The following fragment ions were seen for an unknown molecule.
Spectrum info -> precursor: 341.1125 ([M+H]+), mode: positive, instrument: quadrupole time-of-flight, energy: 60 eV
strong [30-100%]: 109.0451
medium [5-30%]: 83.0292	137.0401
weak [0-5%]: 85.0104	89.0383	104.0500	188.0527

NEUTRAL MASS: 340.1046
PRECURSOR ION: C19H18FN2OS+
FRAGMENTS: 137.0401 C8H6FO+, 109.0451 C7H6F+
DIAGNOSTIC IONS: 109.0451 = fluorobenzyl
FORMULA: C19H17FN2OS
RDBE: 12
GROUPS: amide; benzene ring; thiazole; aryl fluoride
SMILES: Cc1c(F)cccc1C(=O)NCCc1csc(-c2ccccc2)n1
